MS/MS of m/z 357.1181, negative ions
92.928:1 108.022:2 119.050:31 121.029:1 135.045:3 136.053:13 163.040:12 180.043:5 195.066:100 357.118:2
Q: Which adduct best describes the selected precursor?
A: [M-H]-
Q: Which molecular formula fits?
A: C16H22O9
Q: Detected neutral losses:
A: C6H10O5 (an anhydrohexose) to 195.066
Q: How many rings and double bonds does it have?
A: 6
Q: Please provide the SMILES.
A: COc1c(CCC(=O)O)cccc1OC1OC(CO)C(O)C(O)C1O
Q: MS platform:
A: Orbitrap ID-X
Q: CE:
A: merged NCE 20/30/60
